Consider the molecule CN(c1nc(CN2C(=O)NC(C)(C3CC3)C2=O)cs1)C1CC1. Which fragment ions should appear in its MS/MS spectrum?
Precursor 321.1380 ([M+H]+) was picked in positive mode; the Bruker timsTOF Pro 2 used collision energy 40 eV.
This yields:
- 126.0375 | 33
- 133.0759 | 10
- 134.0837 | 15
- 138.0375 | 6
- 152.0405 | 68
- 167.0641 | 100
- 169.0612 | 6
- 321.1384 | 10
